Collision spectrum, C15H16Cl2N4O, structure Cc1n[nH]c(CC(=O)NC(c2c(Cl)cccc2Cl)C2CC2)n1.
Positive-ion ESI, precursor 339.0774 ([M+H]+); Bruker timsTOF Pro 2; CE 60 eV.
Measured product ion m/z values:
96.0561 46 C4H6N3+
122.9997 43 C7H4Cl+
124.0510 32 C5H6N3O+
127.0548 205 C10H7+
128.0624 457 C10H8+
129.0702 999 C10H9+
149.0160 29 C9H6Cl+
158.9769 370 C7H5Cl2+
163.0308 27 C10H8Cl+
164.0390 69 C10H9Cl+
